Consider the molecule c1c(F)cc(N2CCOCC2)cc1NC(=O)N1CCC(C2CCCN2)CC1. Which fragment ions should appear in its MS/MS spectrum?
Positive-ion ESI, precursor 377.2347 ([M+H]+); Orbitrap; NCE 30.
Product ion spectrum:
above 30% of base peak: 155.1541 [C9H19N2+] 181.1334 [C10H17N2O+] 223.0876 [C11H12FN2O2+]. 5-30%: 138.1276 [C9H16N+]. below 5%: 70.0650 [C4H8N+].
